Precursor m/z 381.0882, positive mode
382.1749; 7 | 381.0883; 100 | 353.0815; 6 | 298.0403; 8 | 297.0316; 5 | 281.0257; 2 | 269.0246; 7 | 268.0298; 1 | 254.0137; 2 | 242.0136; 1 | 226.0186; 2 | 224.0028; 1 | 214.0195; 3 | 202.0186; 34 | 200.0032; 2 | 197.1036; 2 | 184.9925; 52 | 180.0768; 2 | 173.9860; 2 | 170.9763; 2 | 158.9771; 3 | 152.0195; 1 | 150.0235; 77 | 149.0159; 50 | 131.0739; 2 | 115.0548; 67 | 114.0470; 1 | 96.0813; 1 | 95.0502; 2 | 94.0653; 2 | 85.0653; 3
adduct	[M+H]+
formula	C17H18Cl2N4O2
fragments	202.0186 C9H10Cl2N+; 184.9925 C9H7Cl2+; 150.0235 C9H7Cl+; 149.0159 C9H6Cl+; 115.0548 C9H7+
rdbe	10
smiles	CC1(Cn2cc(C(=O)NC3(c4c(Cl)cccc4Cl)CC3)nn2)COC1
name	N-[1-(2,6-dichlorophenyl)cyclopropyl]-1-[(3-methyloxetan-3-yl)methyl]-1H-1,2,3-triazole-4-carboxamide
instrument	Bruker timsTOF Pro 2
collision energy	20/40/60 eV combined
ccs	272.6
